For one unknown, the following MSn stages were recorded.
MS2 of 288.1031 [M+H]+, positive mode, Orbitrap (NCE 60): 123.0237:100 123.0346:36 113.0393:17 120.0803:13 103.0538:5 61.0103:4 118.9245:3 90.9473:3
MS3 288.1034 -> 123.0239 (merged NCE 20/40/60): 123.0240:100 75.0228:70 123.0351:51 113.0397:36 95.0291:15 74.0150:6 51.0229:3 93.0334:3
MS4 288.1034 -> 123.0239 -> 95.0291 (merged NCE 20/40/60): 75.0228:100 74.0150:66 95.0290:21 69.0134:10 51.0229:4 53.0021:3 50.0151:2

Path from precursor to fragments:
C16H15FNO3+ -(C9H11NO2)-> C7H4FO+ -(CO)-> C6H4F+
Which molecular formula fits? C16H14FNO3
Compound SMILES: O=C(NC(Cc1ccccc1)C(=O)O)c1ccc(F)cc1
Compound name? 2-[(4-fluorophenyl)formamido]-3-phenylpropanoic acid
